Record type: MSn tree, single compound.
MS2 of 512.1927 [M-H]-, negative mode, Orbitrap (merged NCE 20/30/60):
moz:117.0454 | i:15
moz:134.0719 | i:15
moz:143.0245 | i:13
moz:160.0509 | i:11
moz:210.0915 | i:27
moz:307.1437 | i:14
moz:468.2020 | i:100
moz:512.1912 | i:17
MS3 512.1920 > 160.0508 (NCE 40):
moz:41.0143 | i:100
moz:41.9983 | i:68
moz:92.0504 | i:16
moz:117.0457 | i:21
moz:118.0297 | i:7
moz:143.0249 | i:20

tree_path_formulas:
C28H26N5O5- -(C20H20N2O4)-> C8H6N3O-
{"formula": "C28H27N5O5", "class": "Benzenoids > Benzene and substituted derivatives > Anilides", "name": "Avoralstat", "smiles": "C=Cc1cc(C(=O)Nc2ccc(C(=N)N)cc2)c(-c2ccc(C(=O)NCC3CC3)nc2C(=O)O)cc1OC"}
